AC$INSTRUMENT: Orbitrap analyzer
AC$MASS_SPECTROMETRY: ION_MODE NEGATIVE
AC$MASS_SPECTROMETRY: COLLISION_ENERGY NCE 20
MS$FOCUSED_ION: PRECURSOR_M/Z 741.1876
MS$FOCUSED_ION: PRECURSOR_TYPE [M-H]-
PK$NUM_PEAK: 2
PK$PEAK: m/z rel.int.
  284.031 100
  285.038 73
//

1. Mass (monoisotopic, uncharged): 742.1956
2. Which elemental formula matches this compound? C32H38O20
3. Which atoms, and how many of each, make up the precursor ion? C32H37O20-
4. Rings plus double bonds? 14
5. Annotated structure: O=c1c(OC2OC(CO)C(O)C(OC3OC(CO)C(O)C(O)C3OC3OCC(O)C(O)C3O)C2O)c(-c2ccc(O)cc2)oc2cc(O)cc(O)c12
